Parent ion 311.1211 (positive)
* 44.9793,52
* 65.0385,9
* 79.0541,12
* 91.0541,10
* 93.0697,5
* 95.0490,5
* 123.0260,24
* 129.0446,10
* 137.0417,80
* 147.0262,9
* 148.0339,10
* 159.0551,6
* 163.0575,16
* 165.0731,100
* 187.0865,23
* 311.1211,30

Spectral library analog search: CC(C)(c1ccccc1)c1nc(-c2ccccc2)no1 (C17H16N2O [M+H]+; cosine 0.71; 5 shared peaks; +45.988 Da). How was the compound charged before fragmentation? [M+H]+. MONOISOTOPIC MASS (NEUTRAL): 310.1140. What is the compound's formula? C18H18N2OS. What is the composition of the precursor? C18H19N2OS+. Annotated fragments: 187.0865 C11H11N2O+; 165.0731 C10H13S+; 163.0575 C10H11S+; 148.0339 C9H8S+; 137.0417 C8H9S+; 123.0260 C7H7S+; 79.0541 C6H7+; 44.9793 CHS+. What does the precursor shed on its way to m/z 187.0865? C7H8S. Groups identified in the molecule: thioether; benzene ring; pyrimidine. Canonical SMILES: Cc1ccc(SCCCn2cnc3ccccc3c2=O)cc1. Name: 3-{3-[(4-methylphenyl)sulfanyl]propyl}-4(3H)-quinazolinone. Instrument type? Orbitrap ID-X, MSn scans merged into one pseudo-MS2. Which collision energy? NCE 20/30/40/60 merged.
